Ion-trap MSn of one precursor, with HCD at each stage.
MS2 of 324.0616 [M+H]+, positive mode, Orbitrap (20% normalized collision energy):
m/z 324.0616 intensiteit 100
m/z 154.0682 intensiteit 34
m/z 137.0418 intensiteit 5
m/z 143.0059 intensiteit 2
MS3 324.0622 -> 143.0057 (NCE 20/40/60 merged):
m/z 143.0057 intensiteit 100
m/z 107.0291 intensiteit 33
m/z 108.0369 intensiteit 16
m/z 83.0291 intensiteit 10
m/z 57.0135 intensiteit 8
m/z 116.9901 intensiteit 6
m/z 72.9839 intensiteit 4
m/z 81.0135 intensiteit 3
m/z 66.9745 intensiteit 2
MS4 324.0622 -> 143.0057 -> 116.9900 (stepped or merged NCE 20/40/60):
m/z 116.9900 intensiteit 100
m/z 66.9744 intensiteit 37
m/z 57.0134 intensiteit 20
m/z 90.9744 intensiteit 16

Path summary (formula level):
C16H16ClFNOS+ -(C9H11NOS)-> C7H5ClF+ -(C2H2)-> C5H3ClF+
1. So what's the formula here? C16H15ClFNOS
2. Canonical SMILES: O=C(Cc1c(F)cccc1Cl)N1CCC(c2ccsc2)C1
